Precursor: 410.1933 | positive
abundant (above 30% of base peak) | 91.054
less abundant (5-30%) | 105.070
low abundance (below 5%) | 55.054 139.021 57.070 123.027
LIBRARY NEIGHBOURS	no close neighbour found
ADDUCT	[M+H]+
NEUTRAL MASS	409.1858
CANDIDATE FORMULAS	C12H24F5N7O3 (-0.1 ppm), C20H31N3O2S2 (+0.6 ppm), C28H27NS (-1.0 ppm), C17H24FN7O4 (-3.3 ppm), C18H36NO3PS2 (-3.4 ppm); 52 CHNOPSFCl formulas within 5 ppm
FORMULA	C20H31N3O2S2
FRAGMENTS	139.021 C7H7OS+; 105.070 C8H9+; 91.054 C7H7+; 57.070 C4H9+; 55.054 C4H7+
CLASS	Benzenoids > Benzene and substituted derivatives > Benzenesulfonamides
SMILES	CCCCCCCCCCCCc1ccc(S(=O)(=O)Nc2nncs2)cc1
INSTRUMENT	Orbitrap ID-X
COLLISION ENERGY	60% (normalized)
